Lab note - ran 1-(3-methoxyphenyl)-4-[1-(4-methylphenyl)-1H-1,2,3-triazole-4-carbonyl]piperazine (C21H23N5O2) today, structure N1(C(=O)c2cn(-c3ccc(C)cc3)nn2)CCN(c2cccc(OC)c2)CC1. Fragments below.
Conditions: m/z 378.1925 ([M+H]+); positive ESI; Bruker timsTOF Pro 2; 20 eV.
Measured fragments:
big peaks, >30%: 160.076 / 191.118. mid-size peaks, 5-30%: 158.061 / 193.134 / 217.098 / 219.114 / 243.114 / 307.146 / 322.193 / 350.187 / 378.194. small peaks, <5%: 158.097 / 162.092 / 189.103 / 332.177.
Ion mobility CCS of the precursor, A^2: 202.4
